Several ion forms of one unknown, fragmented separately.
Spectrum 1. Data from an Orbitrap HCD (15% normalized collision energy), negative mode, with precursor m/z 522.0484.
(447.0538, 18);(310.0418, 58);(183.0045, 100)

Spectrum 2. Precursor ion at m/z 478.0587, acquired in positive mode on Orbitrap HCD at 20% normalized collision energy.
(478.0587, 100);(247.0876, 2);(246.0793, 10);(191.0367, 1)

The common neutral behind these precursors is 477.0502 from 522.0484 as [M+HCOO]-, 477.0514 from 478.0587 as [M+H]+.
{"formula": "C19H16ClN5O6S", "fragments": "from the [M+HCOO]- precursor, 310.0418 C13H13ClN3O2S-", "name": "VR23", "smiles": "O=[N+]([O-])c1ccc(S(=O)(=O)N2CCN(c3ccnc4cc(Cl)ccc34)CC2)c([N+](=O)[O-])c1"}
